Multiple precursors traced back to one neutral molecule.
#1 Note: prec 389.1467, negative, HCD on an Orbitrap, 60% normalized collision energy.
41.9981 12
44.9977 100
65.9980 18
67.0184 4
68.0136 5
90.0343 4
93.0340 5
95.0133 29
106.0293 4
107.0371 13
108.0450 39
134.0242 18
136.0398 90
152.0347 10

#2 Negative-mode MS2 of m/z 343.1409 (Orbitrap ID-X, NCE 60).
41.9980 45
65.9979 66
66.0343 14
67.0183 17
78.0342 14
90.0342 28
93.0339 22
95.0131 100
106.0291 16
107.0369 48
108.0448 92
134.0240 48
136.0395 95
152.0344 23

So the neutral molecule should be 344.1485 from 389.1467 as [M+HCOO]-, 344.1482 from 343.1409 as [M-H]-.
Question: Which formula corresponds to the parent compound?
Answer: C17H20N4O4
Question: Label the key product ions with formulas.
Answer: from the [M-H]- precursor, 107.0369 C4H3N4-; 93.0339 C6H5O-; 65.9979 C3NO-; 41.9980 CNO-
Question: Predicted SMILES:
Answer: c1cc(NC(=O)NC2(c3nc(C)no3)CCCCC2)cc2c1OCO2
